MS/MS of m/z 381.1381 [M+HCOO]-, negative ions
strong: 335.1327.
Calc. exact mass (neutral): 336.1398. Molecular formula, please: C16H18F2N4O2. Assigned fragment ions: 335.1327 C16H17F2N4O2-. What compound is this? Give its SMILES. O=C(Nc1cc(C2CCCC2)[nH]n1)c1ccc(OCC(F)F)nc1. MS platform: Orbitrap ID-X. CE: 20% (normalized).
